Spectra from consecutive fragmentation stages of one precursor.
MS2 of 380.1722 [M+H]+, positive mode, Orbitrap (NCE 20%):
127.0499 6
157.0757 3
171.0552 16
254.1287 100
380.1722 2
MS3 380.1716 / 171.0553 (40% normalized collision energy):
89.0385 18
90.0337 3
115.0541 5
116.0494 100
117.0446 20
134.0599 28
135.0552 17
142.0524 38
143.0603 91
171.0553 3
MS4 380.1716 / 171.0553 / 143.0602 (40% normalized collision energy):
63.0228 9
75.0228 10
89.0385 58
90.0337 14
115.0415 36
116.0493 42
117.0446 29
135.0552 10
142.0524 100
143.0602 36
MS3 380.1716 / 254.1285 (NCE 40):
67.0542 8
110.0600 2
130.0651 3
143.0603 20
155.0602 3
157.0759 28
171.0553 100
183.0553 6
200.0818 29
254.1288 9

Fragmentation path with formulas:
C20H22N5O3+, minus C10H15N3O2 gives C10H7N2O+, minus CO gives C9H7N2+
C20H22N5O3+, minus C5H6N2O2 gives C15H16N3O+
What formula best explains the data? C20H21N5O3
2D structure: COc1cnc(OC2CCN(C(=O)c3cccc(-n4cccn4)c3)CC2)nc1
